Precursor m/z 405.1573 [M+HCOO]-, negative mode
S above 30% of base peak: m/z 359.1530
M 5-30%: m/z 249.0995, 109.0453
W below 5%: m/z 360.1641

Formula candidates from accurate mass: C13H21F5N4O2 (+1.7 ppm), C18H21FN4O3 (-1.9 ppm), C13H30ClN2O5P (+2.8 ppm), C11H27ClFN6O2P (-4.1 ppm), C11H24N10S2 (-10.0 ppm); 78 CHNOPSFCl formulas within 10 ppm. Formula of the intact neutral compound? C18H21FN4O3. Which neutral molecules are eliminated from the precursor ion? CH2O2 (formic acid from the adduct) to 359.1530. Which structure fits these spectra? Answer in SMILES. Cc1noc(C2CCN(C(=O)CNC(=O)Cc3cccc(F)c3)CC2)n1. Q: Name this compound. 2-(3-fluorophenyl)-N-{2-[4-(3-methyl-1,2,4-oxadiazol-5-yl)piperidin-1-yl]-2-oxoethyl}acetamide. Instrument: Bruker timsTOF Pro 2. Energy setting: 20 eV. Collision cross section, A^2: 193.4.
